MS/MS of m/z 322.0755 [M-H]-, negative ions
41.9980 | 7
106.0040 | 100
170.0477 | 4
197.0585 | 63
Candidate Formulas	C18H14ClN3O (+0.7 ppm), C12H15F2NO7 (+3.5 ppm), C16H19ClNO2P (-4.4 ppm); 34 CHNOPSFCl formulas within 5 ppm
Formula	C18H14ClN3O
Fragments	197.0585 C11H7N3O-; 106.0040 C4N3O-
Smiles	Cc1cccc(-c2nc(C#N)c(NCc3ccccc3Cl)o2)c1
Instrument	Orbitrap ID-X
Collision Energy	NCE 60%
